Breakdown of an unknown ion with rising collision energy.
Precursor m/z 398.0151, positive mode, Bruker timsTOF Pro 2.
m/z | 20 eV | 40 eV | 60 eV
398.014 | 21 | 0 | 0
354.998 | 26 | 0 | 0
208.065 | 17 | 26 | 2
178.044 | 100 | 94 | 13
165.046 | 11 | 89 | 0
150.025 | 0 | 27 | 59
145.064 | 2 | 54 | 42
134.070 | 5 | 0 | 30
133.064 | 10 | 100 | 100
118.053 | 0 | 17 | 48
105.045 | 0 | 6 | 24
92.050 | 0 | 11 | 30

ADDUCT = [M+H]+
FRAGMENTS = 208.065 C8H10N5S+, 92.050 C6H6N+
FORMULA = C14H12ClN5O3S2
SMILES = CSc1nnnn1-c1cccc(NS(=O)(=O)c2cccc(Cl)c2O)c1
